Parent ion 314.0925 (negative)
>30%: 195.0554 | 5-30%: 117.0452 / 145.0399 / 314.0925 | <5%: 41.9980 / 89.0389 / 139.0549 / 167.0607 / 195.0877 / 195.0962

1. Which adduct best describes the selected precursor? [M-H]-
2. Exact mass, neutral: 315.1008
3. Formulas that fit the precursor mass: C11H23ClNO5P (-1.5 ppm), C9H11F2N9O2 (-1.9 ppm), C11H23ClFN3S2 (-2.6 ppm), C19H13N3O2 (-3.2 ppm); 27 CHNOPSFCl formulas within 5 ppm
4. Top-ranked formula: C19H13N3O2
5. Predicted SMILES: O=C(Nc1nnc(-c2ccccc2)o1)c1ccc2ccccc2c1
6. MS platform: Orbitrap ID-X
7. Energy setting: NCE 30%
